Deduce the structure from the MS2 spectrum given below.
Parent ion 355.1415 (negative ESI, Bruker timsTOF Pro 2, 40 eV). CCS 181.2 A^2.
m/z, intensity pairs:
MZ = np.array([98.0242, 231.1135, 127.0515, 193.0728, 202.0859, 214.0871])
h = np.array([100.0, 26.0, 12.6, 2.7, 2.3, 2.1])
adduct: [M-H]-
formula: C18H20N4O4
smiles: O=C(Nc1ccn(CC(=O)O)n1)C1CC(=O)N(C(C)c2ccccc2)C1
